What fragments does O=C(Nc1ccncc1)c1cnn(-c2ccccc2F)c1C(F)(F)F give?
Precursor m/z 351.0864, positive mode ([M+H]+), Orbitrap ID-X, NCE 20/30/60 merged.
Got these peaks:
+++, over 30%:
351.086 [C16H11F4N4O+], 96.044
++, 5 to 30%:
331.080 [C16H10F3N4O+], 257.033 [C11H5F4N2O+], 229.038 [C10H5F4N2+], 202.027, 148.019, 134.040
